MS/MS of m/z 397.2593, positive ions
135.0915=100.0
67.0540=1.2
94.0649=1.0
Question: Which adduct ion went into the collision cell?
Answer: [M+H]+
Question: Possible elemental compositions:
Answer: C23H32N4O2 (-1.3 ppm), C20H38F2O3S (+2.7 ppm), C18H35F3N4S (-3.6 ppm), C16H37N4O5P (+4.7 ppm); 22 CHNOPSFCl formulas within 5 ppm
Question: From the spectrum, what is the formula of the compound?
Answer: C23H32N4O2
Question: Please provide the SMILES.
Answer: COc1ccc(CCNC(=O)N(Cc2cc(C3CC3)n(C)n2)C2CCCC2)cc1
Question: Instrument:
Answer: Orbitrap ID-X
Question: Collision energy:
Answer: 60% (normalized)
